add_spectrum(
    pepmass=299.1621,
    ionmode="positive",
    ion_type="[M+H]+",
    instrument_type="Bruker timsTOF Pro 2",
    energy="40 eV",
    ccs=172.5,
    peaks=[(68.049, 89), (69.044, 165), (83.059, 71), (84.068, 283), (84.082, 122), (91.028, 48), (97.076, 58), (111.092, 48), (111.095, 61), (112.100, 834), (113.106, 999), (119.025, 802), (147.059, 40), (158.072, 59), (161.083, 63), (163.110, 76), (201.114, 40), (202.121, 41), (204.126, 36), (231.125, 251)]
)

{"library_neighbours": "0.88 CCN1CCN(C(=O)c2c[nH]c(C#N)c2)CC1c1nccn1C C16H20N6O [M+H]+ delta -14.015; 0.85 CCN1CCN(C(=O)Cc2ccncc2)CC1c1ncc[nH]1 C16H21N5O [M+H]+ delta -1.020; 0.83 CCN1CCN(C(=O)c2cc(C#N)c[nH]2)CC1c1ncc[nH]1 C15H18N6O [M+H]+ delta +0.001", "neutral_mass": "298.1542", "formula": "C15H18N6O", "fragments": "231.125 C12H15N4O+; 119.025 C6H3N2O+; 113.106 C6H13N2+; 112.100 C6H12N2+; 84.068 C4H8N2+", "rdbe": "10", "smiles": "CCN1CCN(C(=O)c2c[nH]c(C#N)c2)CC1c1ncc[nH]1"}
